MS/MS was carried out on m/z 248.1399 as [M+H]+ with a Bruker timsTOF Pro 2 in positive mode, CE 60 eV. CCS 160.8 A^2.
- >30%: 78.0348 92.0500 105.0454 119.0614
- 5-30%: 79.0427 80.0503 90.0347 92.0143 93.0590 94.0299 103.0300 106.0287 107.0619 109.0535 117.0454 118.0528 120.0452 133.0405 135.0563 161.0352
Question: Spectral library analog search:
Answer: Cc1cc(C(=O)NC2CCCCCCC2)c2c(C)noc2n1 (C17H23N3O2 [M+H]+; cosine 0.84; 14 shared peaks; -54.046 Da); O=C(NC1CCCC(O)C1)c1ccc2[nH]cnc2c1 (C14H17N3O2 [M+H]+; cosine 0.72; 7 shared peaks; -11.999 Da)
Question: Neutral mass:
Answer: 247.1321
Question: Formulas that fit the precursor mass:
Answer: C13H17N3O2 (+2.2 ppm), C11H22NO3P (-4.5 ppm), C12H22ClNO2 (-5.2 ppm); 6 CHNOPSFCl formulas within 10 ppm
Question: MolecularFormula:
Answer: C13H17N3O2
Question: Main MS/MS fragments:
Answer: 161.0352 C8H5N2O2+, 133.0405 C7H5N2O+, 119.0614 C7H7N2+, 118.0528 C7H6N2+, 117.0454 C7H5N2+, 107.0619 C6H7N2+, 105.0454 C6H5N2+, 80.0503 C5H6N+
Question: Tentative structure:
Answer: c1(C)noc2nc(C)cc(C(=O)NCC(C)C)c12
